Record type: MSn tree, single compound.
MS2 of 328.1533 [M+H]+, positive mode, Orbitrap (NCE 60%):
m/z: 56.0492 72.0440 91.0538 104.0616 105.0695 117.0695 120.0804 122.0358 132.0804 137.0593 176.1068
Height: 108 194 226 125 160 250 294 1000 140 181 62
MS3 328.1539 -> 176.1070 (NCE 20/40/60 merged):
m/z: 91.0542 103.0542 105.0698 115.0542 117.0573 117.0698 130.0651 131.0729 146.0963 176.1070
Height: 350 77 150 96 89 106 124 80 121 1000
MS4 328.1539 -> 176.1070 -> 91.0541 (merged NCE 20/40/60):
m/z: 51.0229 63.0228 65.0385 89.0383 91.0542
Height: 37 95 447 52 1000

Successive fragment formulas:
C19H22NO4+ -(C8H8O3)-> C11H14NO+ -(C4H7NO)-> C7H7+
1. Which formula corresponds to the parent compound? C19H21NO4
2. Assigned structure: COc1ccccc1OCC(=O)N1CCOC(c2ccccc2)C1
